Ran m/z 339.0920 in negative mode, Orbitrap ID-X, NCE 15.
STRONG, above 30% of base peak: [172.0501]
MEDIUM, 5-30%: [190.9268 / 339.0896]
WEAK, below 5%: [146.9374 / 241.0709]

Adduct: [M-H]-
Candidate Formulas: C17H16N4O2S (-0.4 ppm), C17H22ClO3P (-0.7 ppm), C17H13F5N2 (-1.8 ppm); 43 CHNOPSFCl formulas within 5 ppm
Formula: C17H16N4O2S
